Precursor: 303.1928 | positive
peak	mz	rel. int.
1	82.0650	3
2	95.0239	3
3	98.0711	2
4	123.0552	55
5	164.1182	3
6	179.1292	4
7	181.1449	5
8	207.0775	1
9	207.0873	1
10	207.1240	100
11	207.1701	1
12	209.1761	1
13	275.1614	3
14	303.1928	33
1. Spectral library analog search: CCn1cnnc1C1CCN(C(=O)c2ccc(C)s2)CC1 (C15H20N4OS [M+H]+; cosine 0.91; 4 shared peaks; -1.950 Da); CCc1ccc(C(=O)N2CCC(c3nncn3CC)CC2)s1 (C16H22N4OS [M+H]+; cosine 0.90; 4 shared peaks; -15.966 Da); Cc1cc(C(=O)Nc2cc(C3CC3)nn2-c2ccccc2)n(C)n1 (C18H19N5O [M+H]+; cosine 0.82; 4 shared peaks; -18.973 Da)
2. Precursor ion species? [M+H]+
3. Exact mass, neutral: 302.1855
4. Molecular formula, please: C15H22N6O
5. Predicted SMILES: N1(C(=O)c2ccnn2CC)CCC(c2nncn2CC)CC1
6. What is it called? 1-(1-ETHYL-1H-PYRAZOLE-5-CARBONYL)-4-(4-ETHYL-4H-1,2,4-TRIAZOL-3-YL)PIPERIDINE
7. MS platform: Orbitrap ID-X
8. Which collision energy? 30% (normalized)
